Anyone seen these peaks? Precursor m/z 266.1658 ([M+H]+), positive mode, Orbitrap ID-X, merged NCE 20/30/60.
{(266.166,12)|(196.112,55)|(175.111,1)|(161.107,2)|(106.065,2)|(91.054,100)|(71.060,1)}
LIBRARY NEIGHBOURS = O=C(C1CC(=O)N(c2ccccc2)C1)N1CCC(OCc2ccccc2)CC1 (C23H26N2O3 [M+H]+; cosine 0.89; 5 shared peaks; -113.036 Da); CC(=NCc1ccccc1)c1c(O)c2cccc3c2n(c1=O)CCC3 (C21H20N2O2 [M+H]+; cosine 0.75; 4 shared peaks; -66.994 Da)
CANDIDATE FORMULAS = C14H20FN3O (-1.9 ppm), C17H19N3 (+2.4 ppm), C7H17F2N9 (+3.9 ppm), C16H24ClN (-4.5 ppm), C9H23N5O2S (+4.8 ppm)
FORMULA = C17H19N3
RDBE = 10
NAME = antazoline
SMILES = c1ccc(CN(CC2=NCCN2)c2ccccc2)cc1
